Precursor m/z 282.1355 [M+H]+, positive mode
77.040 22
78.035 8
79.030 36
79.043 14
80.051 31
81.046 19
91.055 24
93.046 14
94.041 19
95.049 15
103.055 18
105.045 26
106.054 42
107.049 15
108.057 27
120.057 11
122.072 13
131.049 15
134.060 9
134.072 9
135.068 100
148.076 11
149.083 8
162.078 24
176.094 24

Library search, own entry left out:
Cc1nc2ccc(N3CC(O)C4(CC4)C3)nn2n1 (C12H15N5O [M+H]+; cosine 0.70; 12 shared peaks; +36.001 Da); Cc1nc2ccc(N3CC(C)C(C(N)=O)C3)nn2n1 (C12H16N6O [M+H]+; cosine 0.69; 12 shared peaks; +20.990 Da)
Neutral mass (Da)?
281.1277
Formulas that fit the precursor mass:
C15H15N5O (+2.0 ppm), C7H16F5N5O (+2.6 ppm), C15H23NS2 (+3.7 ppm), C14H19NO5 (+6.8 ppm), C10H21FN3O3P (-7.9 ppm); 18 CHNOPSFCl formulas within 10 ppm
Top-ranked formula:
C15H15N5O
Interpret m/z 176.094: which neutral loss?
C7H6O
What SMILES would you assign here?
Cc1nc2ccc(N3CCOc4ccccc4C3)nn2n1
What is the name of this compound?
4-{2-methyl-[1,2,4]triazolo[1,5-b]pyridazin-6-yl}-2,3,4,5-tetrahydro-1,4-benzoxazepine
Instrument:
Bruker timsTOF Pro 2
CE:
60 eV
Collision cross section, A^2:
166.2
